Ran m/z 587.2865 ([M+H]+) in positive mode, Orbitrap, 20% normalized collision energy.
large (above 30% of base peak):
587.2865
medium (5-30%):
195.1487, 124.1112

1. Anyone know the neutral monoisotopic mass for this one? 586.2791
2. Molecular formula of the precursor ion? C33H39N4O6+
3. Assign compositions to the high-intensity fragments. 195.1487 C11H19N2O+; 124.1112 C8H14N+
4. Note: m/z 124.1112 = C8H14N+
5. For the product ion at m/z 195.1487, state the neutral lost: C22H20N2O5
6. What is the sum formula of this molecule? C33H38N4O6
7. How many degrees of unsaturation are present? 17
8. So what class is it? Alkaloids and derivatives > Camptothecins
9. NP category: Alkaloids > Tryptophan alkaloids
10. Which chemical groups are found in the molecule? lactone; alcohol; tertiary amine; carbamate; benzene ring; pyridine; piperidine
11. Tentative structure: CCc1c2c(nc3ccc(OC(=O)N4CCC(N5CCCCC5)CC4)cc13)-c1cc3c(c(=O)n1C2)COC(=O)C3(O)CC
12. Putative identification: irinotecan
13. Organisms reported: Taiwanofungus camphoratus, Glycyrrhiza glabra
